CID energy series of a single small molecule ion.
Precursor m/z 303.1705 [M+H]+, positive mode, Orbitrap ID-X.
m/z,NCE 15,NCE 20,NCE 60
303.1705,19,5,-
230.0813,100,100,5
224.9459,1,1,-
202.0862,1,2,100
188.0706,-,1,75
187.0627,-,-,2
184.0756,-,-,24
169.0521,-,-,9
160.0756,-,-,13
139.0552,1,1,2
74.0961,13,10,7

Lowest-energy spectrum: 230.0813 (C13H12NO3+) on top. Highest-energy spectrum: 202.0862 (C12H12NO2+) on top.
- Fragment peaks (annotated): 230.0813 C13H12NO3+, 202.0862 C12H12NO2+, 188.0706 C11H10NO2+, 184.0756 C12H10NO+, 160.0756 C10H10NO+, 74.0961 C4H12N+
- What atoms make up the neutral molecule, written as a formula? C17H22N2O3
- Putative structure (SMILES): CCCN(C)C(=O)CCc1cc2cc(OC)ccc2[nH]c1=O
